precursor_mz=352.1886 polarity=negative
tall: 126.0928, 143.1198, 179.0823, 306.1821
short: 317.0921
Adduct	[M+HCOO]-
Neutral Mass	307.1896
Formula	C16H25N3O3
Neutral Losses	CH2O2 (formic acid from the adduct) to 306.1821
Rdbe	6
Smiles	CCC(C)NC(=O)CCNC(=O)NCc1ccccc1OC
Instrument	Bruker timsTOF Pro 2
Collision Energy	20 eV
Ccs	185.0
